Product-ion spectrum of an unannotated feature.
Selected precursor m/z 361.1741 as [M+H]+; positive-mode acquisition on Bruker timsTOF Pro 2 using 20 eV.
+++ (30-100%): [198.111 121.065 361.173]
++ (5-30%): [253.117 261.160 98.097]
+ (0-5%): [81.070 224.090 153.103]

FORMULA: C17H23F3N2O3
SMILES: c1cc(OC)ccc1CNC(=O)NC1CCCC(OCC(F)(F)F)C1
NAME: 3-[(4-methoxyphenyl)methyl]-1-[3-(2,2,2-trifluoroethoxy)cyclohexyl]urea
